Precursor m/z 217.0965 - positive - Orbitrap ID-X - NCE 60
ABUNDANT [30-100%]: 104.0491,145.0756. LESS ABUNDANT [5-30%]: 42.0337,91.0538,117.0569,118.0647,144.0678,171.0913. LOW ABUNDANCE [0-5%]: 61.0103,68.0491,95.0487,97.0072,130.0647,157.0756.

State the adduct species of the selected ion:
[M+H]+
Composition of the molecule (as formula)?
C12H12N2O2
Deduced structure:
CC(C(=O)O)n1ccnc1-c1ccccc1
Which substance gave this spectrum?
2-(2-phenyl-1H-imidazol-1-yl)propanoic acid
